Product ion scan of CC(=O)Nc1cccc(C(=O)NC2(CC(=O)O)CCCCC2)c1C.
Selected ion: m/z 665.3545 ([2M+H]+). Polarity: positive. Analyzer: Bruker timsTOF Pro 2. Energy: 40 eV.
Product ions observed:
#m/z (Th) | Abundance
333.180 | 23.9
315.172 | 14.0
194.082 | 10.4
193.098 | 51.9
176.071 | 100.0
140.107 | 7.1
123.081 | 4.1
